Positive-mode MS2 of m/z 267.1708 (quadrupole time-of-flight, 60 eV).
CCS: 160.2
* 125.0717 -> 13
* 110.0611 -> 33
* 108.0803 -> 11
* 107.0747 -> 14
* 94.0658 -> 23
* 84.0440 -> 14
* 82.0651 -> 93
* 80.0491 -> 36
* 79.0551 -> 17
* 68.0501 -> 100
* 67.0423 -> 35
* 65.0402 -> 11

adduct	[M+H]+
candidate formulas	C14H22N2O3 (+1.8 ppm), C11H23FN2O4 (-2.5 ppm), C14H25ClF2 (+8.4 ppm); 12 CHNOPSFCl formulas within 10 ppm
formula	C14H22N2O3
fragments	82.0651 C5H8N+, 80.0491 C5H6N+, 68.0501 C4H6N+
smiles	Cc1noc(C)c1CN(C)C(=O)C(C)OCC1CC1
name	2-(cyclopropylmethoxy)-N-[(3,5-dimethyl-1,2-oxazol-4-yl)methyl]-N-methylpropanamide
